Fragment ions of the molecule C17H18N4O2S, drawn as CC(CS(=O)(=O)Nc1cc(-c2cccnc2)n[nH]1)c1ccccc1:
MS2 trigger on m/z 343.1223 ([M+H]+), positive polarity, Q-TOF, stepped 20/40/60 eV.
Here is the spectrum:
343.123:100[C17H19N4O2S+] 160.075:99 131.061:35 104.050:17 159.067:7[C8H7N4+] 105.058:7 79.043:4[C5H5N+] 279.160:4
Collision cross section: 184.8
